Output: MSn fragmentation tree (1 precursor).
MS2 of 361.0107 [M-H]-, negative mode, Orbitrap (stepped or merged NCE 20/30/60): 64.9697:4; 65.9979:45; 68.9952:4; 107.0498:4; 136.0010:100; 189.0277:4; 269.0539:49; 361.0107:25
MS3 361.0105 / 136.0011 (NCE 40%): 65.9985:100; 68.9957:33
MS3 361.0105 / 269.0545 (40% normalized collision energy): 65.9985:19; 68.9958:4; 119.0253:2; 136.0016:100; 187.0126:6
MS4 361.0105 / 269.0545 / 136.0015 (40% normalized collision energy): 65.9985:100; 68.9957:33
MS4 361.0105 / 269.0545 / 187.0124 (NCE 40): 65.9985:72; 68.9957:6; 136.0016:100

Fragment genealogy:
C13H8F3N2O5S-, minus C9H7NO4S gives C4HF3NO-
formula	C13H9F3N2O5S
smiles	O=S(=O)(NCc1ccco1)c1ccc(-c2cc(C(F)(F)F)on2)o1
name	N-[(FURAN-2-YL)METHYL]-5-[5-(TRIFLUOROMETHYL)-1,2-OXAZOL-3-YL]FURAN-2-SULFONAMIDE
